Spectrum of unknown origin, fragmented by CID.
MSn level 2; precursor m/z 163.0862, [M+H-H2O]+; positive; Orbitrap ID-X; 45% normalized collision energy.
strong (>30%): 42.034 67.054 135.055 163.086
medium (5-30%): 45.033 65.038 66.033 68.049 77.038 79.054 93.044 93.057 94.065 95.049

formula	C9H12N2O2
smiles	c1(C(=O)O)nn(C)c2c1CCCC2
name	1-METHYL-4,5,6,7-TETRAHYDRO-1H-INDAZOLE-3-CARBOXYLIC ACID
